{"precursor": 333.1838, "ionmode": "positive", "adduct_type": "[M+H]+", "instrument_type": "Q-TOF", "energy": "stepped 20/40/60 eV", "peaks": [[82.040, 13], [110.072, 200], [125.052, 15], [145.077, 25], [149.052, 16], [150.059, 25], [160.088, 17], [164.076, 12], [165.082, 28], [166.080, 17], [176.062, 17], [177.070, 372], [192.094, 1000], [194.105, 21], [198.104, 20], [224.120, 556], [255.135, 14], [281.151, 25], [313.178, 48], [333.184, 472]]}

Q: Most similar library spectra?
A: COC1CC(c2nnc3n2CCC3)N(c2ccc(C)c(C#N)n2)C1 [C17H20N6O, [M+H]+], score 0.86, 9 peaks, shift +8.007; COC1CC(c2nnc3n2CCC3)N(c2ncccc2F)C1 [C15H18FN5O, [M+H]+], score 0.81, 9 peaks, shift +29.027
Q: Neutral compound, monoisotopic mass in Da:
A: 332.1761
Q: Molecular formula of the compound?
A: C16H21FN6O
Q: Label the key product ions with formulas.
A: 313.178 C16H21N6O+; 224.120 C11H15FN3O+; 192.094 C10H11FN3+
Q: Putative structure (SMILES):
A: CCc1ncnc(N2CC(OC)CC2c2nnc3n2CCC3)c1F
